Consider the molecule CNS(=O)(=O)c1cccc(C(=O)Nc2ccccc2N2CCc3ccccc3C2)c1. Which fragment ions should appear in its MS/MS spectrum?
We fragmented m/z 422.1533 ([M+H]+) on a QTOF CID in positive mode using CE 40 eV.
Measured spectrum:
422.154 <3>(C23H24N3O3S+) 404.144 <19>(C23H22N3O2S+)
318.092 <7> 310.147 <5>
309.140 <4>(C22H17N2+) 300.081 <3>
223.124 <10>(C15H15N2+) 221.108 <4>(C15H13N2+)
219.093 <10>(C15H11N2+) 206.086 <6>
205.077 <3>(C14H9N2+) 198.023 <100>(C8H8NO3S+)
170.028 <4>(C7H8NO2S+) 168.996 <7>(C7H5O3S+)
122.060 <2>(C7H8NO+) 119.061 <5>(C7H7N2+)
